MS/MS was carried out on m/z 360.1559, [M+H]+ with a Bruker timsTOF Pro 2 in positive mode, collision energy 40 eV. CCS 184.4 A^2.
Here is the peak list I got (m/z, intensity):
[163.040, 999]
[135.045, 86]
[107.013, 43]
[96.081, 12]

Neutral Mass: 359.1481
Formula: C18H21N3O5
Smiles: Cc1noc(CC2(O)CCCN(C(=O)c3ccc4c(c3)OCCO4)C2)n1
Name: 1-(2,3-dihydro-1,4-benzodioxine-6-carbonyl)-3-[(3-methyl-1,2,4-oxadiazol-5-yl)methyl]piperidin-3-ol
